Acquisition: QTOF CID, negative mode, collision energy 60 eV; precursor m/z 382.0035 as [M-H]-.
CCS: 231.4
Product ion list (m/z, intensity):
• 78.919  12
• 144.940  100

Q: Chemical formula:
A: C14H14BrN3O5
Q: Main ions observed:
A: 144.940 C3H2BrN2-; 78.919 Br-
Q: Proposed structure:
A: O=C(O)C1COCCN1C(=O)c1ccc(Cn2cc(Br)cn2)o1
